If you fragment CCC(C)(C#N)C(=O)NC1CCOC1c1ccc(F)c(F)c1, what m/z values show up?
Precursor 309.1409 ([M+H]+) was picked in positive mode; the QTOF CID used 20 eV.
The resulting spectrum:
Minor [up to 5%] at m/z 181.0691 82.0657.
Moderate [5 to 30%] at m/z 309.1396 263.0995 182.0782 155.0669 127.0874 127.0362.
Major [over 30%] at m/z 291.1309 279.1317 183.0626 165.0521.
Ion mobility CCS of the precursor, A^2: 171.8
